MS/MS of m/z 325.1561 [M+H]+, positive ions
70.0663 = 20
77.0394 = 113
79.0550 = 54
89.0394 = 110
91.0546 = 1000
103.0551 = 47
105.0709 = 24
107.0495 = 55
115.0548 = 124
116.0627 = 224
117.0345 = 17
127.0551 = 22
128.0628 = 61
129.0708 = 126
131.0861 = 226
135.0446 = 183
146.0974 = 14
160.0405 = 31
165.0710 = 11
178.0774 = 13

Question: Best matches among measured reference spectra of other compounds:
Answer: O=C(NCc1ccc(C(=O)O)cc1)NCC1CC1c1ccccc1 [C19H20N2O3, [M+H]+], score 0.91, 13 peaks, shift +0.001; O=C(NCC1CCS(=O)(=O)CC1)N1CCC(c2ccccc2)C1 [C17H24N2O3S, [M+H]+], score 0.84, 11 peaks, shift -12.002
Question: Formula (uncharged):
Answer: C19H20N2O3
Question: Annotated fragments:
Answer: 135.0446 C8H7O2+; 131.0861 C10H11+; 129.0708 C10H9+; 116.0627 C9H8+; 91.0546 C7H7+
Question: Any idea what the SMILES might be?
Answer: O=C(NCc1cccc(C(=O)O)c1)NCC1CC1c1ccccc1
Question: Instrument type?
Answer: Bruker timsTOF Pro 2
Question: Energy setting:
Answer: 60 eV
